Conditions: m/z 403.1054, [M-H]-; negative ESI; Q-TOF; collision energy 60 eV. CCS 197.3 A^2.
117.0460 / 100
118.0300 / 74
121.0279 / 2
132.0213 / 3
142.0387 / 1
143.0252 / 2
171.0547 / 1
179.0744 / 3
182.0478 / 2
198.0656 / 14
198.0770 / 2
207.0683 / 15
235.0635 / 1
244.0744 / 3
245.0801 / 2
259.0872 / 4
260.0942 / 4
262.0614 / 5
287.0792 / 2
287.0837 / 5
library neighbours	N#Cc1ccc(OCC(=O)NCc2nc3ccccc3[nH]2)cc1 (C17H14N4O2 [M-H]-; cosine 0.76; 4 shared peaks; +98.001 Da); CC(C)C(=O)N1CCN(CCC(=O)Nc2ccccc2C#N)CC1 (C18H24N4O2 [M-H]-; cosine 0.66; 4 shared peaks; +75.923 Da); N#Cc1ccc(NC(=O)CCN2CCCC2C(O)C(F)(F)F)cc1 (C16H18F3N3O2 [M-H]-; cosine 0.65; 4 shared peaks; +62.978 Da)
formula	C21H16N4O5
fragments	262.0614 C15H8N3O2-; 207.0683 C12H7N4-; 118.0300 C7H4NO-
groups	carboxylic acid; lactam; methoxy; benzene ring
smiles	n1c2n(nc(-c3ccc(OC)cc3)c1=O)C1(C(=O)O)CCC(=O)N1c1ccccc1-2
